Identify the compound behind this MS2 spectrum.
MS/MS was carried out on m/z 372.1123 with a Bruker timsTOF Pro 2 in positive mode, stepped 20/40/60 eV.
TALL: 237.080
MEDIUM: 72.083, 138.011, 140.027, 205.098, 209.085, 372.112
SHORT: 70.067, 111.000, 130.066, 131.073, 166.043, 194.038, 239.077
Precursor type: [M+H]+. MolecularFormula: C19H18ClN3O3. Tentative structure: CN(Cc1cc(-c2ccco2)on1)C1CCN(c2ccccc2Cl)C1=O.
